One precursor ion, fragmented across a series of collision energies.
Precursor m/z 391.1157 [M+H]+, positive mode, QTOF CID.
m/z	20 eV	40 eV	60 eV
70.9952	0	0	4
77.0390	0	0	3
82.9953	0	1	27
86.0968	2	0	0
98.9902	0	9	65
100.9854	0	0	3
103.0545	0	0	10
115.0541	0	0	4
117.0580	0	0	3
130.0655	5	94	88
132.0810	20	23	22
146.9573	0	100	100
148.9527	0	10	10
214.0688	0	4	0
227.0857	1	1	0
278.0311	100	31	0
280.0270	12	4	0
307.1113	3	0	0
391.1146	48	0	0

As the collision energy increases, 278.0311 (C13H12NO2S2+) gives way to 146.9573 (C4H3O2S2+) as the dominant ion.
1. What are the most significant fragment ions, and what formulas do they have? 278.0311 C13H12NO2S2+, 146.9573 C4H3O2S2+, 132.0810 C9H10N+, 130.0655 C9H8N+, 82.9953 C4H3S+
2. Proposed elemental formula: C19H22N2O3S2
3. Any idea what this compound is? (3S)-N-(cyclobutylmethyl)-2-(thiophene-2-sulfonyl)-1,2,3,4-tetrahydroisoquinoline-3-carboxamide
4. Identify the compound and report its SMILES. O=C(NCC1CCC1)C1Cc2ccccc2CN1S(=O)(=O)c1cccs1
